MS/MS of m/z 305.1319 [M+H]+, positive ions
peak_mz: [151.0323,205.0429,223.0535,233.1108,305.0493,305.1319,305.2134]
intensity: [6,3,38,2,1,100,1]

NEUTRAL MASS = 304.1245
CANDIDATE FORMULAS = C10H19F3N2O5 (+0.1 ppm), C16H20N2O2S (+0.2 ppm), C9H20N8S2 (-2.0 ppm); 21 CHNOPSFCl formulas within 5 ppm
FORMULA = C16H20N2O2S
FRAGMENTS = 223.0535 C10H11N2O2S+; 205.0429 C10H9N2OS+; 151.0323 C7H7N2S+
SMILES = O=C(O)CCSc1nc2ccccc2n1C1CCCCC1
INSTRUMENT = Orbitrap ID-X
COLLISION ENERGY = NCE 20%
